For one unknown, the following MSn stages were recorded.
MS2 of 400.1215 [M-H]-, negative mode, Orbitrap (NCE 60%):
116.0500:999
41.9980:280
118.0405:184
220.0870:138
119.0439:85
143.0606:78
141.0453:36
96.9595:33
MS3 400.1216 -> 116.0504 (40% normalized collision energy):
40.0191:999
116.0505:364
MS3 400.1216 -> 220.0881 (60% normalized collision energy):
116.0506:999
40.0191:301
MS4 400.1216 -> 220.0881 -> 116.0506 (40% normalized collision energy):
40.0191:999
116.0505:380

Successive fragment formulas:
C22H15FN5O2- -(C8H5FN2O2)-> C14H10N3-
1. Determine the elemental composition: C22H16FN5O2
2. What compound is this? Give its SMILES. NC(=O)c1cc(NC(=O)c2cn(-c3ccccc3)nc2-c2ccncc2)ccc1F
